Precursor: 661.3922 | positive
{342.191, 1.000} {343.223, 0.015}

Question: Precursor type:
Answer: [2M+Na]+
Question: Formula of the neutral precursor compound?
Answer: C16H25N5O2
Question: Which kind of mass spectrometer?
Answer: Bruker timsTOF Pro 2
Question: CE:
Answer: 60 eV
Question: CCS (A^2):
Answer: 268.9
